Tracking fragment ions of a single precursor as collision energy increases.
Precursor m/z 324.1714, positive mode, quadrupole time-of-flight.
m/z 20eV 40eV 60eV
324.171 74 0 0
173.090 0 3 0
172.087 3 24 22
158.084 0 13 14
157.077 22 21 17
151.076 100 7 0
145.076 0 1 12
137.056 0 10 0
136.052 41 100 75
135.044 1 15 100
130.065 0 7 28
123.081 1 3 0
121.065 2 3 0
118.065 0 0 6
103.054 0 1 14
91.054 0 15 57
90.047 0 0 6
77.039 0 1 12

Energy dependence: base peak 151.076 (C9H11O2+) at low CE -> 135.044 (C8H7O2+) at high CE.
Adduct	[M+H]+
Fragments	172.087 C10H10N3+, 158.084 C10H10N2+, 157.077 C10H9N2+, 151.076 C9H11O2+, 145.076 C9H9N2+, 135.044 C8H7O2+, 130.065 C9H8N+, 103.054 C8H7+
Formula	C19H21N3O2
Smiles	COc1cccc(CNCc2ccc(-n3ccnc3)cc2)c1OC
